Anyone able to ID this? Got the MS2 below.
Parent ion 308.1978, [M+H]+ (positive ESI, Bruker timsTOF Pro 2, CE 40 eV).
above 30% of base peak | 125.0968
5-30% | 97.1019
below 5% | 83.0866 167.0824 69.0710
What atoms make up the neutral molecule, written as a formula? C16H25N3O3
2D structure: Cc1noc(C2OCCC2CNC(=O)C2C(C)(C)C2(C)C)n1
